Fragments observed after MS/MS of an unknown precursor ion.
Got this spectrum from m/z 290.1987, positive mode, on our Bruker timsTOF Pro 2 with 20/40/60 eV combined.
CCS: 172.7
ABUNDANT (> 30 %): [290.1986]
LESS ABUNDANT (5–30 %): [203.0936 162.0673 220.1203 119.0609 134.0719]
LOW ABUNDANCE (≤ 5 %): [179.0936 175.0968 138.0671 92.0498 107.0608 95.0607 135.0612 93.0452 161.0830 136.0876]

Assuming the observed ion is [M+H]+, M is 290.1987 - 1.0073 = 289.1914 Da.
Against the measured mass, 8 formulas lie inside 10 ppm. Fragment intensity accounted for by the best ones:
C15H23N5O +4.0 ppm, 94%
C15H31NS2 +5.6 ppm, 44%
C14H27NO5 +8.6 ppm, 4%
C15H31NS2 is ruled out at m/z 138.0671, a fragment that C15H23N5O explains as C6H8N3O+.
Formula C15H23N5O matches the most product ion signal (+4.0 ppm, 7 rings plus double bonds).
So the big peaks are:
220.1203 C10H14N5O+, loss of C5H10
203.0936 C10H11N4O+, loss of C5H13N
175.0968 C9H11N4+, loss of C6H13NO
138.0671 C6H8N3O+, loss of C9H16N2
Q: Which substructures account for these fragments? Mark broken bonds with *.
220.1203 *NC(=O)c1c(C)nn(C)c1-n1ccnc1C
203.0936 *C(=O)c1c(C)nn(C)c1-n1ccnc1C
175.0968 *c1c(C)nn(C)c1-n1ccnc1C
138.0671 *NC(=O)c1c(C)nn(C)c1*
Spectrum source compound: c1(C)nn(C)c(-n2ccnc2C)c1C(=O)NC(CC)CC, C15H23N5O.
